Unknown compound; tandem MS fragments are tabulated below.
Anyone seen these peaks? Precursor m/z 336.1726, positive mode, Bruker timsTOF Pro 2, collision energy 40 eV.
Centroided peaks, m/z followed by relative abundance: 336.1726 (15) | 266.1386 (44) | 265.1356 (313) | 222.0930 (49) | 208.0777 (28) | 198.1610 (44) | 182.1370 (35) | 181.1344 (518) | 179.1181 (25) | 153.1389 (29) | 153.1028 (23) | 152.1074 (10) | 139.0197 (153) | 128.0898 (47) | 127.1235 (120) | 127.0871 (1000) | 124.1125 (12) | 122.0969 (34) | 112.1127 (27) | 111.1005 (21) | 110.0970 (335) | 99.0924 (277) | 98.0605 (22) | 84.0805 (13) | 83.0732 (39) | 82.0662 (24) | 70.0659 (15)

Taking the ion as [M+H]+, the neutral mass is 336.1726 - 1.0073 = 335.1653 Da.
10 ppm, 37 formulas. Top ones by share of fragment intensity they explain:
C10H22FN9OS +0.4 ppm, 93%
C17H22FN3O3 +2.4 ppm, 94%
C12H23ClFN7O +5.0 ppm, 94%
C11H23FN7O2P +5.5 ppm, 95%
C10H19F2N9O2 +7.0 ppm, 95%
Fragment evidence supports C17H22FN3O3 and C10H19F2N9O2 equally; accepted formula C17H22FN3O3 at +2.4 ppm with RDBE 8.
Diagnostic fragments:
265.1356 C14H18FN2O2+, loss of C3H5NO
222.0930 C12H13FNO2+, loss of C5H10N2O
198.1610 C10H20N3O+, loss of C7H3FO2
139.0197 C7H4FO2+, loss of C10H19N3O
127.1235 C7H15N2+, loss of C10H8FNO3
127.0871 C6H11N2O+, loss of C11H12FNO2
110.0970 C7H12N+, loss of C10H11FN2O3
99.0924 C5H11N2+, loss of C12H12FNO3
83.0732 C5H9N+, loss of C12H14FN2O3
Putative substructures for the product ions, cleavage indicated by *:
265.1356 *CC(*)N1CCC(NC(=O)c2c(O)cccc2F)CC1
222.0930 *CCC(CC*)NC(=O)c1c(O)cccc1F
198.1610 *NC1CCN(C2CCN(C)C2=O)CC1
139.0197 *C(=O)c1c(O)cccc1F
Result: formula C17H22FN3O3, SMILES CN1CCC(N2CCC(NC(=O)c3c(O)cccc3F)CC2)C1=O
Other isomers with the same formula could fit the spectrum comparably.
